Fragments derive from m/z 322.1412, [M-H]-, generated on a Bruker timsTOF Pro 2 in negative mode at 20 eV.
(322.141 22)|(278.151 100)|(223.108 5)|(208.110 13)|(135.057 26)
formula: C15H21N3O5
precursor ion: C15H20N3O5-
neutral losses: CO2 (carbon dioxide) to 278.151
smiles: Cn1nc(C2CCCN(C(=O)OC3CCOC3)C2)cc1C(=O)O
